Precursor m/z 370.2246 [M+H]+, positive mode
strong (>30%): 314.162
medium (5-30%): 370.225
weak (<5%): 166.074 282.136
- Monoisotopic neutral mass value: 369.2165
- Empirical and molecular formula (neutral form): C20H27N5O2
- Top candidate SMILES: COCC(Cc1ccccc1)N(C)c1nc2c(cnn2C(C)(C)C)c(=O)[nH]1
- Which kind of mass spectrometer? Bruker timsTOF Pro 2
- Which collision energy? 20 eV
- CCS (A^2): 188.2
